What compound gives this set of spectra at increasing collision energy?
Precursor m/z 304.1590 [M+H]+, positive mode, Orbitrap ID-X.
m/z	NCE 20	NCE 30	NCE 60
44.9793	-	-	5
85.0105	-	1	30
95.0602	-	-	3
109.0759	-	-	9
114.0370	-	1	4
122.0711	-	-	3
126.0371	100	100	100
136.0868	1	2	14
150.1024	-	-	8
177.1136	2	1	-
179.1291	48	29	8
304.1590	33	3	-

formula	C15H21N5S
smiles	N1(Cc2sc(C)nc2C)CCN(c2ncncc2C)CC1
